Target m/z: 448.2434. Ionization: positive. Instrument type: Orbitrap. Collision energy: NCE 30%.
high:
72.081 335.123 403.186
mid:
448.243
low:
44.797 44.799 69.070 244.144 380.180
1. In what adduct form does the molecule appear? [M+H]+
2. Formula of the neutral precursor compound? C22H28F3N7
3. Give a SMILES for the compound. CC(C1CC1)n1cnc2c(NCc3cccc(C(F)(F)F)c3)nc(NCCN(C)C)nc21
